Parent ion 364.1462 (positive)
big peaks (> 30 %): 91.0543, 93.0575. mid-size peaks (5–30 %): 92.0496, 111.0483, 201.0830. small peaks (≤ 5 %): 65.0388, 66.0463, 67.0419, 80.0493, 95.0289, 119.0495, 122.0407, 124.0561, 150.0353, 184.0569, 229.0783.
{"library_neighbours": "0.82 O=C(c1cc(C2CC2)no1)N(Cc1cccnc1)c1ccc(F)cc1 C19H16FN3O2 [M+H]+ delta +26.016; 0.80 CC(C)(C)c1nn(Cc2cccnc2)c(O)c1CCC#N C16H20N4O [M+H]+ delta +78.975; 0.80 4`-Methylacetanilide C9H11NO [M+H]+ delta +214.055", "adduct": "[M+H]+", "candidate_formulas": "C12H20F2N7O2P (+1.4 ppm), C21H18FN3O2 (+1.7 ppm), C11H24F3N5OS2 (+4.1 ppm), C15H20F3N3O4 (-4.6 ppm), C13H25ClF3N3OS (+8.3 ppm); 86 CHNOPSFCl formulas within 10 ppm", "formula": "C21H18FN3O2", "fragments": "93.0575 C6H7N+, 92.0496 C6H6N+, 91.0543 C7H7+", "smiles": "O=C(NC1COc2ccccc21)N(Cc1cccnc1)c1ccc(F)cc1", "instrument": "Bruker timsTOF Pro 2", "collision_energy": "60 eV", "ccs": "187.9"}
